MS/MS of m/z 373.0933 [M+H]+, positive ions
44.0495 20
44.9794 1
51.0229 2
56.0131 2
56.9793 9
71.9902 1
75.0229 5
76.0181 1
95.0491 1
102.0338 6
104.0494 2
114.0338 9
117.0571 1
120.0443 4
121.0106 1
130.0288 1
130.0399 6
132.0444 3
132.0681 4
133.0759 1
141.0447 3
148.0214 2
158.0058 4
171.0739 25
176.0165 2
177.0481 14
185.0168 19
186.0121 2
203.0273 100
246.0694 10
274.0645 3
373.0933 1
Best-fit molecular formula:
C15H15F3N4O2S
SMILES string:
CC(NC(=O)Nc1csnc1-c1ccccc1)C(=O)NCC(F)(F)F
Instrument:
Orbitrap ID-X, MSn scans merged into one pseudo-MS2
CE:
NCE 20/30/40/60 merged
